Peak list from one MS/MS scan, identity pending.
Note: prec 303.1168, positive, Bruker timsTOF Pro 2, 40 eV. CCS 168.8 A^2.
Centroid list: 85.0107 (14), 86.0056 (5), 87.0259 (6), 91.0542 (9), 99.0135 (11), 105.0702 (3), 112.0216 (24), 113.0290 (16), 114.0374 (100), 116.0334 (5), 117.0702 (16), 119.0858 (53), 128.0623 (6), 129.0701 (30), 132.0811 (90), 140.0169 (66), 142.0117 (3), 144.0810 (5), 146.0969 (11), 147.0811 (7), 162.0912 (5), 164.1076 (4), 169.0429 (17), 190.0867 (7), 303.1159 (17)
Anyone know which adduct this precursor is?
[M+H]+
Composition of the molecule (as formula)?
C16H18N2O2S
Putative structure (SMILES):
CCc1ncsc1C(=O)N1CCc2ccccc2C1CO
